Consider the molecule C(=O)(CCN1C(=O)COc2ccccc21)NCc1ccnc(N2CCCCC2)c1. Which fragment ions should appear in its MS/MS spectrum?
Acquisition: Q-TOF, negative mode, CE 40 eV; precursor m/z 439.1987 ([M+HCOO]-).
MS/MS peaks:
m/z: 148.0404 | I: 100 <C8H6NO2->
m/z: 120.0459 | I: 8 <C7H6NO->
m/z: 232.1455 | I: 8 <C13H18N3O->
m/z: 393.1943 | I: 3 <C22H25N4O3->
